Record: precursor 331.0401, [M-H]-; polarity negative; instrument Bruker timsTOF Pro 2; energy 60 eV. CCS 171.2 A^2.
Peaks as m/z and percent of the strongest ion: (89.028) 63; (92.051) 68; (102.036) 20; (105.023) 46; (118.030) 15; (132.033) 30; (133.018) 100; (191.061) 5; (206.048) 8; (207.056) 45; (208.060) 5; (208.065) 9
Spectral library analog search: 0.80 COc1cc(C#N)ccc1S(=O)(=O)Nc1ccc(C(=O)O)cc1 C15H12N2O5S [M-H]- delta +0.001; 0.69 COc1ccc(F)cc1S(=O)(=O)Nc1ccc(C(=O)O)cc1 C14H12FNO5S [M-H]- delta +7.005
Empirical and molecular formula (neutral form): C15H12N2O5S
Best-matching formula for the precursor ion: C15H11N2O5S-
Moieties: carboxylic acid, methoxy, aniline nitrogen, nitrile, sulfonamide, benzene ring
What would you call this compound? 3-(4-cyano-2-methoxybenzenesulfonamido)benzoic acid
Propose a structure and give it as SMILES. COc1cc(C#N)ccc1S(=O)(=O)Nc1cccc(C(=O)O)c1
